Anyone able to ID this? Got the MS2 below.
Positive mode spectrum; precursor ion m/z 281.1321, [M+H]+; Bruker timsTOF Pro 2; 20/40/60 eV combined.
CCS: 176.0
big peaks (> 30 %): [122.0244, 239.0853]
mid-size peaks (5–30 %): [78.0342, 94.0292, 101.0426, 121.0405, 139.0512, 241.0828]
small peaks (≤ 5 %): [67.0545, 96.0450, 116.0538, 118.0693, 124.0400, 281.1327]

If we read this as [M+H]+, the neutral should be 281.1321 - 1.0073 = 280.1248 Da.
The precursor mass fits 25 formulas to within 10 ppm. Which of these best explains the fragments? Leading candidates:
C14H20N2O2S +1.0 ppm, 97%
C9H21ClN6S +4.0 ppm, 91%
C7H17FN8OS +6.5 ppm, 67%
C14H17FN2O3 +8.9 ppm, 92%
Discriminating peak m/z 101.0426: C14H20N2O2S explains as C5H9S+; C14H17FN2O3 has no candidate.
On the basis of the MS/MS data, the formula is C14H20N2O2S (+1.0 ppm; 6 rings and double bonds).
Assign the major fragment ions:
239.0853 C11H15N2O2S+, loss of propene (C3H6)
139.0512 C6H7N2O2+, loss of C8H14S
124.0400 C6H6NO2+, loss of C8H15NS
122.0244 C6H4NO2+, loss of C8H17NS
121.0405 C6H5N2O+, loss of C8H16OS
101.0426 C5H9S+, loss of C9H12N2O2
94.0292 C5H4NO+, loss of C9H17NOS
78.0342 C5H4N+, loss of C9H17NO2S
Explained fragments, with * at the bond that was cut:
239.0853 *Oc1ccc(C(=O)NC2CCSCC2)cn1
139.0512 *NC(=O)c1ccc(O*)nc1
124.0400 *Oc1ccc(C(*)=O)cn1
122.0244 *Oc1ccc(C(*)=O)cn1
Our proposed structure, CC(C)Oc1ccc(C(=O)NC2CCSCC2)cn1, matches the formula C14H20N2O2S.
